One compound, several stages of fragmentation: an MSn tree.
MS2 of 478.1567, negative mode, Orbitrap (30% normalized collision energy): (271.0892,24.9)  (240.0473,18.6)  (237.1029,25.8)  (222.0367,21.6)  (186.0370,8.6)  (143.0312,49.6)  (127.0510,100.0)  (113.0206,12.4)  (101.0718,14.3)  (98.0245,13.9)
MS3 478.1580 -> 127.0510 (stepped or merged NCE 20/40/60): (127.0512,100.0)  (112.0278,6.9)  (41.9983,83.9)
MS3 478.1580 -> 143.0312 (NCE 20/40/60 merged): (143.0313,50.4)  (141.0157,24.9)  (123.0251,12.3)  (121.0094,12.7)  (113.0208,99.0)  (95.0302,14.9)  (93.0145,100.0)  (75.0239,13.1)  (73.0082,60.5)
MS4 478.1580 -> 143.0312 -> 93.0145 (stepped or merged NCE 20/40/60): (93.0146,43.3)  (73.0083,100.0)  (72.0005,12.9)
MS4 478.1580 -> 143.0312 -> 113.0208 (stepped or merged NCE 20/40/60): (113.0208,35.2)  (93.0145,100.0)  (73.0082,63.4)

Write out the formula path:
C26H22F2N3O4- -(C21H15F2NO2)-> C5H7N2O2-
C26H22F2N3O4- -(C19H17N3O3)-> C7H5F2O- -(CH3FO)-> C6H2F-
C26H22F2N3O4- -(C19H17N3O3)-> C7H5F2O- -(CH2O)-> C6H3F2-
Which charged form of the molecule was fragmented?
[M-H]-
Which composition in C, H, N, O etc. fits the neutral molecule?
C26H23F2N3O4
Chemotaxonomic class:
Organic acids and derivatives > Carboxylic acids and derivatives > Amino acids, peptides, and analogues
Deduced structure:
CC(NC(=O)C(O)c1cc(F)cc(F)c1)C(=O)NC1C(=O)N(C)c2ccccc2-c2ccccc21
